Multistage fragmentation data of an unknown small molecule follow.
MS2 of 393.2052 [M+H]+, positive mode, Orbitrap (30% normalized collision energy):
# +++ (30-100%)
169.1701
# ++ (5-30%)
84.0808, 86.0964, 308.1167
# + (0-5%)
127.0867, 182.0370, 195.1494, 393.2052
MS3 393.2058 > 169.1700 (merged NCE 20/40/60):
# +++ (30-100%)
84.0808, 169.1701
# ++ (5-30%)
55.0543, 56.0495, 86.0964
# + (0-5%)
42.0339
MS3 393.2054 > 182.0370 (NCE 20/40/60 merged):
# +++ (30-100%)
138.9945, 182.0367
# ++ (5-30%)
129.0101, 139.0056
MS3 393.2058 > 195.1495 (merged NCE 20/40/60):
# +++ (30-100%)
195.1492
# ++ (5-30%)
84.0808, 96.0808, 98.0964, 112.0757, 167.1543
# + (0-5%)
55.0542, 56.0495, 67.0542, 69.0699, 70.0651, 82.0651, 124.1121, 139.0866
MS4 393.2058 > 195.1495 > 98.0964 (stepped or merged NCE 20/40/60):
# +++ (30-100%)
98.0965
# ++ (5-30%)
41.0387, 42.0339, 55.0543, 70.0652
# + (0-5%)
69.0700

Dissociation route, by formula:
C20H30ClN4O2+ -(C10H9ClN2O2)-> C10H21N2+
C20H30ClN4O2+ -(C11H21N3O)-> C9H9ClNO+
C20H30ClN4O2+ -(C9H11ClN2O)-> C11H19N2O+ -(C5H7NO)-> C6H12N+
1. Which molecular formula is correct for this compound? C20H29ClN4O2
2. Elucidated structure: C1(CN2CCCCC2)CCCN1C(=O)NCCNC(=O)c1ccccc1Cl
